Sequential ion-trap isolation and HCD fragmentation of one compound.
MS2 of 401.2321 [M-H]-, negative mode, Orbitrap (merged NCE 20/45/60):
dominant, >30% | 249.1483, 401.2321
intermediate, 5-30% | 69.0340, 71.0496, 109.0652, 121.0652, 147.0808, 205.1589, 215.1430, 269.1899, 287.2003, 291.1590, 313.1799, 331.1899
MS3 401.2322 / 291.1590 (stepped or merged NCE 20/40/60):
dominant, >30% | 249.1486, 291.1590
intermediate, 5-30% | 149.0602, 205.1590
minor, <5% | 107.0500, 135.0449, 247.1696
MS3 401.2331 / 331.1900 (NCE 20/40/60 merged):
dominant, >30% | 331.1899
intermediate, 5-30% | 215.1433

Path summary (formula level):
C24H33O5-, minus C7H10O gives C17H23O4-
C24H33O5-, minus C4H6O gives C20H27O4-
1. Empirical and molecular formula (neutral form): C24H34O5
2. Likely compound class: Steroids and steroid derivatives / Bile acids, alcohols and derivatives
3. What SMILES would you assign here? CC(CCC(=O)O)C1CCC2C3C(=O)CC4CC(=O)CCC4(C)C3CC(=O)C12C
4. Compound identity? dehydrocholic acid
